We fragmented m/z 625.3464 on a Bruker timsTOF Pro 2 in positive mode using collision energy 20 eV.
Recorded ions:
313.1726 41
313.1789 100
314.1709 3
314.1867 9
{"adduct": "[2M+H]+", "neutral_mass": "312.1699", "formula": "C16H20N6O", "fragments": "313.1789 C16H21N6O+"}
